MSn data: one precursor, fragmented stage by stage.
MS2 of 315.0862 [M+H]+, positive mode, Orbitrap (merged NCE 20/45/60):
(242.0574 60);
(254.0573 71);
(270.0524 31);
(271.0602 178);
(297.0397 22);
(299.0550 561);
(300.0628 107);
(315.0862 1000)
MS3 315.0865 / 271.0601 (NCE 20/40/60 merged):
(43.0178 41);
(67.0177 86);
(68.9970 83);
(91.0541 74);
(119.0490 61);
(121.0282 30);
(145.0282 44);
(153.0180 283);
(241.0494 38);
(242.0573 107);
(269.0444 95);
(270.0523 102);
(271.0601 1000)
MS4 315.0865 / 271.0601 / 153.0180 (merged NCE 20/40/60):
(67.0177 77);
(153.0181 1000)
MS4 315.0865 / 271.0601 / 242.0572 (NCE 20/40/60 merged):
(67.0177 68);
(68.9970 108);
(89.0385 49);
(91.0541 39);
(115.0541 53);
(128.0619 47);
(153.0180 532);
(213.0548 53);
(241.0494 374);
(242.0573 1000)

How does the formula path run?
C17H15O6+, minus C2H4O gives C15H11O5+, minus CHO gives C14H10O4+
FORMULA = C17H14O6
SMILES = COc1cc(O)c2c(=O)cc(-c3ccc(O)c(OC)c3)oc2c1
NAME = Velutin
REPORTED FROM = Lethedon tannensis, Artemisia gmelinii, Vernonanthura nudiflora and others
